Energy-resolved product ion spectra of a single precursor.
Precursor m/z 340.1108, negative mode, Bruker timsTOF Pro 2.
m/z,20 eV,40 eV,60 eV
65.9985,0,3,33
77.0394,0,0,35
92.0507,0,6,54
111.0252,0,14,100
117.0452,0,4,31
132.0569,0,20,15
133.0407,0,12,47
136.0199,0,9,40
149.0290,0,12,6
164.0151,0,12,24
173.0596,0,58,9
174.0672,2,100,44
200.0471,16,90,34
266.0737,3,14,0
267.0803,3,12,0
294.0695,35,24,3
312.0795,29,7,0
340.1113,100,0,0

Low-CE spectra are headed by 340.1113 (C18H15FN3O3-); high-CE spectra are headed by 111.0252 (C6H4FO-).
adduct: [M-H]-
fragments: 312.0795 C16H11FN3O3-, 294.0695 C16H9FN3O2-, 266.0737 C15H9FN3O-, 200.0471 C10H6N3O2-, 174.0672 C9H8N3O-, 164.0151 C8H3FNO2-, 111.0252 C6H4FO-, 92.0507 C6H6N-
formula: C18H16FN3O3
smiles: c1ccc(F)c(OCC)c1-c1nc(CC(=O)Nc2ccccc2)no1
